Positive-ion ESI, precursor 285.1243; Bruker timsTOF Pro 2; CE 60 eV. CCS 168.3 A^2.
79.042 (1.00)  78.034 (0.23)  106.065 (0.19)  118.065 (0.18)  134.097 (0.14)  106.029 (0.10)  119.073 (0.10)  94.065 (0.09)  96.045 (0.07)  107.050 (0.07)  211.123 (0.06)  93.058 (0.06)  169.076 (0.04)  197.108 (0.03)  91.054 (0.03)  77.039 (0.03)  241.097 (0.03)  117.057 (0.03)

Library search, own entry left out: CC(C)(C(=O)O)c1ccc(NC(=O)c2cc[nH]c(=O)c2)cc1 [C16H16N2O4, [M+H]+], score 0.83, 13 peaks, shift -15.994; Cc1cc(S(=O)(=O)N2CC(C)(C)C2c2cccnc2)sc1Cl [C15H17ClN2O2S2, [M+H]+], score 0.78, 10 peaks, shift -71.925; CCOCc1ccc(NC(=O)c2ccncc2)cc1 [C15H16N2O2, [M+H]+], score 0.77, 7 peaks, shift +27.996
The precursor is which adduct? [M+H]+
Candidate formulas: C11H19F3N2OS (0.0 ppm), C8H18ClFN6O2 (+2.3 ppm), C16H16N2O3 (+3.3 ppm), C8H20N4O5S (+5.6 ppm); 31 CHNOPSFCl formulas within 10 ppm
Proposed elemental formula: C16H16N2O3
Write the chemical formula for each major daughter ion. 211.123 C14H15N2+, 134.097 C9H12N+, 119.073 C8H9N+, 118.065 C8H8N+, 106.029 C6H4NO+, 94.065 C6H8N+, 79.042 C5H5N+, 78.034 C5H4N+
Which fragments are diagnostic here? 77.039 = phenyl
Detected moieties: carboxylic acid, amide, benzene ring, pyridine
Elucidated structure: c1cnccc1C(=O)Nc1ccc(C(C)(C)C(=O)O)cc1
